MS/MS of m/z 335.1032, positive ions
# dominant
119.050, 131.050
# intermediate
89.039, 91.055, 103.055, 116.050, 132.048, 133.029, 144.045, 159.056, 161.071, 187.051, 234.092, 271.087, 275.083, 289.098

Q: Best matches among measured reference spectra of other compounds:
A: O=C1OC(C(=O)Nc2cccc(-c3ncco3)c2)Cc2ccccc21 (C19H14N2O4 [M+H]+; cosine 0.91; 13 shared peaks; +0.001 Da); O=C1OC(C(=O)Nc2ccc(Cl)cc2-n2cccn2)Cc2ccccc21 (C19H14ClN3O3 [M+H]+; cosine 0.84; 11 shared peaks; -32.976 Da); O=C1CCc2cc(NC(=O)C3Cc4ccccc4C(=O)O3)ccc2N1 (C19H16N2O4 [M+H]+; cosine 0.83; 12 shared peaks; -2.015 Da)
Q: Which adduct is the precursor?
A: [M+H]+
Q: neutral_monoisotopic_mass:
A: 334.0954
Q: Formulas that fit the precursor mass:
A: C19H14N2O4 (+1.7 ppm), C9H12F2N8O4 (+2.9 ppm), C14H15ClN6O2 (+4.3 ppm), C16H18N2O4S (-8.4 ppm); 88 CHNOPSFCl formulas within 10 ppm
Q: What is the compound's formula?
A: C19H14N2O4
Q: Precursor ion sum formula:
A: C19H15N2O4+
Q: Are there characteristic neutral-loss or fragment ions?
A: 91.055 = benzyl/tropylium
Q: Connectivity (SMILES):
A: O=C1OC(C(=O)Nc2cccc(-c3cnco3)c2)Cc2ccccc21
Q: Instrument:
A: Bruker timsTOF Pro 2
Q: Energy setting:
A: 40 eV
Q: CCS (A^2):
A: 191.8
